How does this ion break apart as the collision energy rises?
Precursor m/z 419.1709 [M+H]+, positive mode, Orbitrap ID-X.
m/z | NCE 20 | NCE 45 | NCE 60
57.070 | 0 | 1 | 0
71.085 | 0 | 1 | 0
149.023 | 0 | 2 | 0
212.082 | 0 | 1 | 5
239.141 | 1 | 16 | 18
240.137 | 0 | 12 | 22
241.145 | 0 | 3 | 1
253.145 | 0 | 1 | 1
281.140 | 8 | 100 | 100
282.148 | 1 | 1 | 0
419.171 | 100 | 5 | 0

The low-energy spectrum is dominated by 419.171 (C23H23N4O4+), the high-energy spectrum by 281.140 (C16H17N4O+).
fragments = 281.140 C16H17N4O+
formula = C23H22N4O4
smiles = O=C(COc1ccc2c(c1)OCO2)Nc1ccc(-c2ccc(N3CCCC3)nn2)cc1
